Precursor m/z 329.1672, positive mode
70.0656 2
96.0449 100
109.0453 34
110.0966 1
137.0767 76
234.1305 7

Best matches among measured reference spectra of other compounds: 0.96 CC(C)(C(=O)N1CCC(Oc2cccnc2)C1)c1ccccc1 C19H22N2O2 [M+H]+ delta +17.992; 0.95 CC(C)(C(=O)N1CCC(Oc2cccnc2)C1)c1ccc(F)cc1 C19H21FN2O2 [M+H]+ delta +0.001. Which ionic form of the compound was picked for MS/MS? [M+H]+. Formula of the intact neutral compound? C19H21FN2O2. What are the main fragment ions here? 234.1305 C14H17FNO+; 137.0767 C9H10F+; 109.0453 C7H6F+; 96.0449 C5H6NO+. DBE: 10. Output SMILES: CC(C)(C(=O)N1CCC(Oc2cccnc2)C1)c1cccc(F)c1. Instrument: Bruker timsTOF Pro 2. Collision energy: 40 eV.
